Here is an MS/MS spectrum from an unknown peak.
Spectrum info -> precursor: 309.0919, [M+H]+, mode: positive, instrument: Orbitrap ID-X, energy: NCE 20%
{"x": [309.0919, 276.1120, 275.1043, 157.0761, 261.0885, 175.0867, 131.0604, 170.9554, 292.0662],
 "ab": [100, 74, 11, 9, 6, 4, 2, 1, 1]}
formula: C15H12N6S
smiles: Cc1nc2ccccc2nc1CSc1ncnc2nc[nH]c12
